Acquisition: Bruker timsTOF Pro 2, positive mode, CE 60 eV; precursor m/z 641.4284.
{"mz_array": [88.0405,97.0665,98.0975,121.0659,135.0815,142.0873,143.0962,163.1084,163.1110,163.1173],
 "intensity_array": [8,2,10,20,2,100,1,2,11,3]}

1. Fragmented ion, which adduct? [2M+H]+
2. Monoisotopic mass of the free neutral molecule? 320.2100
3. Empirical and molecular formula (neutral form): C18H28N2O3
4. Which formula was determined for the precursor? C36H57N4O6+
5. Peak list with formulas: 163.1110 C11H15O+, 142.0873 C7H12NO2+, 121.0659 C8H9O+, 98.0975 C6H12N+
6. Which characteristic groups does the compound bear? alcohol; urea; benzene ring; piperidine
7. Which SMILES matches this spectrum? OCC1CCCN(C(=O)NCc2ccc(OCCC)cc2C)C1
